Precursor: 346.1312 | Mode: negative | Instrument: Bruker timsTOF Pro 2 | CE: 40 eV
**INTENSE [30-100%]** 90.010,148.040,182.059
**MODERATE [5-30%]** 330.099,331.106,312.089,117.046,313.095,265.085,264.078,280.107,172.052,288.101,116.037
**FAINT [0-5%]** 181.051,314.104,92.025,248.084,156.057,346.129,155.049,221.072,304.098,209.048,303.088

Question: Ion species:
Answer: [M-H]-
Question: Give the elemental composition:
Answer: C19H17N5O2
Question: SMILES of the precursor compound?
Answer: N(C(=O)c1ccc(-n2ncc(C#N)c2N)cc1)c1cc(C)ccc1OC
